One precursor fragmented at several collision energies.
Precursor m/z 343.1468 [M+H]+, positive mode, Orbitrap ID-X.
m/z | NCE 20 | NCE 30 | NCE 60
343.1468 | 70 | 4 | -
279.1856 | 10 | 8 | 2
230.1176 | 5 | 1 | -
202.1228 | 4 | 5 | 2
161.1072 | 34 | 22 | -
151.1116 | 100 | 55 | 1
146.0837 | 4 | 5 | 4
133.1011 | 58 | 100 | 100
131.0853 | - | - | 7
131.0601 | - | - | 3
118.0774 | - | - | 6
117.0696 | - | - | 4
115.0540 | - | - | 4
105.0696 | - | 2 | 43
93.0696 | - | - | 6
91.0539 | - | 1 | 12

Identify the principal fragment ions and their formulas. 133.1011 C10H13+
Q: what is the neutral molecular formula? C19H22N2O2S
Which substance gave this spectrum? 5,6-dimethyl-1-[(2,3,5,6-tetramethylphenyl)sulfonyl]-1H-benzimidazole
Suggested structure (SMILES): Cc1cc2ncn(S(=O)(=O)c3c(C)c(C)cc(C)c3C)c2cc1C
